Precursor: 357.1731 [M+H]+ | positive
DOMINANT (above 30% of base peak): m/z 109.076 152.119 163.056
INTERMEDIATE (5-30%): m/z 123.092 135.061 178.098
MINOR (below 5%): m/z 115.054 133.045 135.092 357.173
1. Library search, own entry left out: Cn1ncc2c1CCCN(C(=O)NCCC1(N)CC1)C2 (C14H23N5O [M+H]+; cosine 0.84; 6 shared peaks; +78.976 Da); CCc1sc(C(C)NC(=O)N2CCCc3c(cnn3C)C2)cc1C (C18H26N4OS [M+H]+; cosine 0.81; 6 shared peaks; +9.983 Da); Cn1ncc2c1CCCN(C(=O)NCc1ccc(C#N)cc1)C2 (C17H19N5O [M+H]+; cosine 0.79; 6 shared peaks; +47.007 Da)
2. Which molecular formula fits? C19H21FN4O2
3. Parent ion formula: C19H22FN4O2+
4. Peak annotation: 178.098 C9H12N3O+; 163.056 C10H8FO+; 152.119 C8H14N3+; 135.092 C8H11N2+; 135.061 C9H8F+; 123.092 C7H11N2+; 115.054 C9H7+; 109.076 C6H9N2+
5. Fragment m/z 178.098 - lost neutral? C10H10FNO
6. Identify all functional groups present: urea; benzene ring; furan; pyrazole; aryl fluoride
7. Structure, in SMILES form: CC(NC(=O)N1CCCc2c(cnn2C)C1)c1cc2cc(F)ccc2o1
8. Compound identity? N-[1-(5-fluoro-1-benzofuran-2-yl)ethyl]-1-methyl-1H,4H,5H,6H,7H,8H-pyrazolo[4,3-c]azepine-5-carboxamide
9. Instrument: Bruker timsTOF Pro 2
10. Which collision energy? 40 eV
11. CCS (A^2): 175.7
